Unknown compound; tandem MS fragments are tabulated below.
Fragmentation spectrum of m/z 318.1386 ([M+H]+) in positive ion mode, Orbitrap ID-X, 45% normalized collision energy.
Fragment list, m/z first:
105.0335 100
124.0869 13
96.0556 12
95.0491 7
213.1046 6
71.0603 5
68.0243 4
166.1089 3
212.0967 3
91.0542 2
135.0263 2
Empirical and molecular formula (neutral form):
C15H19N5OS
Resolved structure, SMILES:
CCNc1nc(NCC)nc(SCC(=O)c2ccccc2)n1
